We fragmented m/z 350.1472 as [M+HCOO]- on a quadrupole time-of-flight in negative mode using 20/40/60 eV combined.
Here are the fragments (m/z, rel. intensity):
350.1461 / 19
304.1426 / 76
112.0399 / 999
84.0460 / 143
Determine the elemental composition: C14H19N5O3
Which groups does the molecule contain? amide, lactam, pyrazole
Can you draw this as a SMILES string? CNC(=O)C1CC(=O)N(C2CN(C(=O)c3ccnn3C)C2)C1
Library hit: N-methyl-1-[1-(1-methyl-1H-pyrazole-5-carbonyl)azetidin-3-yl]-5-oxopyrrolidine-3-carboxamide
